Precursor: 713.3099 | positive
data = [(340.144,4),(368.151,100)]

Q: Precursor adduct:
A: [2M+Na]+
Q: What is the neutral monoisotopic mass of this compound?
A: 345.1601
Q: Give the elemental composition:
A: C17H20FN5O2
Q: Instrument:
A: Bruker timsTOF Pro 2
Q: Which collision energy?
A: stepped 20/40/60 eV
Q: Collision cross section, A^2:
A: 268.5
